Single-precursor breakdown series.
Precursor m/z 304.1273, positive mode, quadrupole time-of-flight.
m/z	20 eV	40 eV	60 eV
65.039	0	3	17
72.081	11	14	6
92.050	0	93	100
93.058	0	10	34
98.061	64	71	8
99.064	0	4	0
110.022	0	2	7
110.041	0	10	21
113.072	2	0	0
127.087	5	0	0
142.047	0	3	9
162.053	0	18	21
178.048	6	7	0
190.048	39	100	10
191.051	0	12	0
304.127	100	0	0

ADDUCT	[M+H]+
FORMULA	C13H16F3N3O2
SMILES	O=C(NCc1cccnc1OCC(F)(F)F)N1CCCC1
